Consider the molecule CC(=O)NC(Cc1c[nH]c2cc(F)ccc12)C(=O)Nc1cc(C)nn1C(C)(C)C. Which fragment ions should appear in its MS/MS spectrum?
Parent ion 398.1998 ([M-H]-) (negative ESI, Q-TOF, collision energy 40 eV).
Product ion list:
mass|INTENSITY
96.0572|322
98.0248|246
152.1197|426
153.0790|524
195.0895|166
209.1412|999
251.1519|351
356.1897|351
Ion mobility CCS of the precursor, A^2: 197.0
